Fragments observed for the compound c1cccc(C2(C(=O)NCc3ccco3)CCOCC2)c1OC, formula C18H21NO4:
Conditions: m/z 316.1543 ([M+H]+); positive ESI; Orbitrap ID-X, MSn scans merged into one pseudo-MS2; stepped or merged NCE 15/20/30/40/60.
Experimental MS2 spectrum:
[81.033 17] (C5H5O+); [91.054 24] (C7H7+)
[115.054 52] (C9H7+); [128.062 22] (C10H8+)
[131.049 39] (C9H7O+); [145.101 17] (C11H13+)
[147.080 15] (C10H11O+); [158.073 47] (C11H10O+)
[161.096 26] (C11H13O+); [173.096 46] (C12H13O+)
[191.106 100] (C12H15O2+); [316.154 20] (C18H22NO4+)
